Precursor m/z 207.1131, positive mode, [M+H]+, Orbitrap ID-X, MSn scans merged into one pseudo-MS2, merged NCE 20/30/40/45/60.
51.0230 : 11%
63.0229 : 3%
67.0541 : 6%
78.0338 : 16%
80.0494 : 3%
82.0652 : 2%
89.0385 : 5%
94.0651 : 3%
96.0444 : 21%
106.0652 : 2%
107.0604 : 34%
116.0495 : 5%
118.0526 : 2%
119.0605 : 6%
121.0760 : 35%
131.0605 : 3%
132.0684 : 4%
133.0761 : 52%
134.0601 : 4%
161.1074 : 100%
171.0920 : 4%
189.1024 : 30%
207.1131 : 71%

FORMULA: C11H14N2O2
FRAGMENTS: 189.1024 C11H13N2O+, 161.1074 C10H13N2+, 133.0761 C8H9N2+, 121.0760 C7H9N2+, 107.0604 C6H7N2+
NEUTRAL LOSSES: H2O (water) to 189.1024, CH2O2 (formic acid (or H2O + CO)) to 161.1074
GROUPS: carboxylic acid, pyridine, piperidine
SMILES: O=C(O)C1CCCN(c2ccccn2)C1
